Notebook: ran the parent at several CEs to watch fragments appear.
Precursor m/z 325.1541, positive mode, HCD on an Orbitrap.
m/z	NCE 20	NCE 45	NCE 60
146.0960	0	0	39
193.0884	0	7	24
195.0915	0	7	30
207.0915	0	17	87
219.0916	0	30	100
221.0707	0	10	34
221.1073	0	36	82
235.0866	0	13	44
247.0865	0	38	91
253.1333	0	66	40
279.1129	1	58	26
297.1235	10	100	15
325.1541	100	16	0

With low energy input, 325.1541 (C19H21N2O3+) is the prominent product ion; with high energy input, 219.0916 (C15H11N2+) is.
{"adduct": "[M+H]+", "fragments": "297.1235 C17H17N2O3+, 279.1129 C17H15N2O2+, 253.1333 C16H17N2O+, 247.0865 C16H11N2O+, 235.0866 C15H11N2O+, 221.1073 C15H13N2+, 221.0707 C14H9N2O+, 219.0916 C15H11N2+", "formula": "C19H20N2O3", "smiles": "CCOC(=O)c1cnc2c(ccc3ccccc32)c1NCCOC", "name": "ethyl 4-[(2-methoxyethyl)amino]benzo[h]quinoline-3-carboxylate"}
